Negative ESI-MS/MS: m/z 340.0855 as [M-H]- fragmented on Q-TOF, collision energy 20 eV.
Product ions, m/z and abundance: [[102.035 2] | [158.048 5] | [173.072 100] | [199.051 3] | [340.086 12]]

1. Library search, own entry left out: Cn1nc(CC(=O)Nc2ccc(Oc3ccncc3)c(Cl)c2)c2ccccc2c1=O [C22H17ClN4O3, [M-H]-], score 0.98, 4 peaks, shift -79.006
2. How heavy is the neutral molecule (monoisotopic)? 341.0931
3. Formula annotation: C18H16ClN3O2
4. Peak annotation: 199.051 C11H7N2O2-; 173.072 C10H9N2O-
5. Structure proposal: Cc1ccc(NC(=O)Cc2nn(C)c(=O)c3ccccc23)cc1Cl
